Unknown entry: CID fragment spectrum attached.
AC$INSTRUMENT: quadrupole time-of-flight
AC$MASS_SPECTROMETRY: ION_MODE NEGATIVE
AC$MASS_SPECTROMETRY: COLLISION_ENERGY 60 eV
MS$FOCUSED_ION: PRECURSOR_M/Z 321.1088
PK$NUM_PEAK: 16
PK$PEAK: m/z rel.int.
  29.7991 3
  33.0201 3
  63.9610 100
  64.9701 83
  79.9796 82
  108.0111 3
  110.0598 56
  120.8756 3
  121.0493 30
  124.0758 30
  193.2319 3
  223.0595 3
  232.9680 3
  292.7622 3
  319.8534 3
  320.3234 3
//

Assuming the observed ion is [M-H]-, M is 321.1088 + 1.0073 = 322.1161 Da.
formula_candidates=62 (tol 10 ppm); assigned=C13H20F2N2O3S; error=-0.6 ppm; rdbe=4
Main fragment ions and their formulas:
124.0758 C7H10NO-, loss of C6H9F2NO2S
110.0598 C6H8NO-, loss of C7H11F2NO2S
79.9796 H2NO2S-, loss of C13H17F2NO
64.9701 HO2S-, loss of C13H18F2N2O
63.9610 O2S-, loss of C13H19F2N2O
The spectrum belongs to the C13H20F2N2O3S compound Cc1noc(C)c1CC(C)NS(=O)(=O)CC1CCC1(F)F.
